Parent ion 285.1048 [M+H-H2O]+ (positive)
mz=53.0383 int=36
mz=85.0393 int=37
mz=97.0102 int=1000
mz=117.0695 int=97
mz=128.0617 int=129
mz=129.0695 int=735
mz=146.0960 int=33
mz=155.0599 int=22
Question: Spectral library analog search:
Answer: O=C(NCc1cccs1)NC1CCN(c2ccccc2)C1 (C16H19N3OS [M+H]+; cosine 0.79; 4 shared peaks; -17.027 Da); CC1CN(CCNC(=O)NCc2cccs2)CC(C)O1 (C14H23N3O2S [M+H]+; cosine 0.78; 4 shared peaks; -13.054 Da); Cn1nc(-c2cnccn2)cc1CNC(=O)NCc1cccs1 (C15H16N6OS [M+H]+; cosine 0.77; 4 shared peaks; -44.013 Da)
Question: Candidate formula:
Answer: C16H18N2O2S
Question: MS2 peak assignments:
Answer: 129.0695 C10H9+, 128.0617 C10H8+, 97.0102 C5H5S+
Question: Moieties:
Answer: alcohol; urea; benzene ring; thiophene
Question: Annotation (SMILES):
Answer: O=C(NCc1cccs1)NCC1(O)CCc2ccccc21
Question: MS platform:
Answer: Orbitrap ID-X
Question: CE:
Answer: NCE 60%
